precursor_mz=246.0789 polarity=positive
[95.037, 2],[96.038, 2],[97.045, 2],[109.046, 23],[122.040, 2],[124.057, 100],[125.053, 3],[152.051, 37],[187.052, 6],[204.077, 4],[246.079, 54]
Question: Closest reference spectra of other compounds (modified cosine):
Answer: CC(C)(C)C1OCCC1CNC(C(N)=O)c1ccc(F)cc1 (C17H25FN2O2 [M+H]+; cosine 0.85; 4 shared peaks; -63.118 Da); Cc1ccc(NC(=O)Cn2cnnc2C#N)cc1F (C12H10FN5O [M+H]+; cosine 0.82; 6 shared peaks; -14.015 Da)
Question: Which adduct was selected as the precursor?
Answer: [M+H]+
Question: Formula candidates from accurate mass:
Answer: C11H8FN5O (+1.4 ppm), C8H17F2NOS2 (-1.4 ppm), C9H13FN3O2P (-5.4 ppm), C11H11N5S (-7.7 ppm), C6H17ClN3O3P (+8.2 ppm); 19 CHNOPSFCl formulas within 10 ppm
Question: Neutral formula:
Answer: C11H8FN5O
Question: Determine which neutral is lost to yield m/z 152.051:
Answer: C3H2N4
Question: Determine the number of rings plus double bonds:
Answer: 10
Question: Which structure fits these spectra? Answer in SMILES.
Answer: N#Cc1nncn1CC(=O)Nc1ccc(F)cc1
Question: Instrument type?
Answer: Bruker timsTOF Pro 2
Question: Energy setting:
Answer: 20 eV
Question: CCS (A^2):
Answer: 160.8
